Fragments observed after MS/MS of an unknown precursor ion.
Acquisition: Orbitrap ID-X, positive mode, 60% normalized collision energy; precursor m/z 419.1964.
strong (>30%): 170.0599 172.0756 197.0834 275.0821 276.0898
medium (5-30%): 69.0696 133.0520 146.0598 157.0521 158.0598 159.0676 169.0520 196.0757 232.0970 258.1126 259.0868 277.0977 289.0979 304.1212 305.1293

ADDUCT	[M+H]+
FORMULA	C25H26N2O4
SMILES	CCN1C(=CC=Cc2oc3ccccc3[n+]2CCCCCC(=O)[O-])Oc2ccccc21
NAME	CY2
